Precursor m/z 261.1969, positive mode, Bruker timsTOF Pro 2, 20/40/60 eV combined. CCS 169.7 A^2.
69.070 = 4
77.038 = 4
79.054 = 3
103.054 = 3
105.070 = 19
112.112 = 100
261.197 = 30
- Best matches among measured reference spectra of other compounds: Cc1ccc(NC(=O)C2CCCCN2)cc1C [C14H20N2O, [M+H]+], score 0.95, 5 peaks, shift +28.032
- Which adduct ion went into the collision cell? [M+H]+
- What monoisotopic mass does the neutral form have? 260.1889
- From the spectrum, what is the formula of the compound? C16H24N2O
- The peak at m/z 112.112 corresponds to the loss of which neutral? C9H11NO
- Please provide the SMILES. Cc1ccc(CNC(=O)CN2CCCC(C)C2)cc1
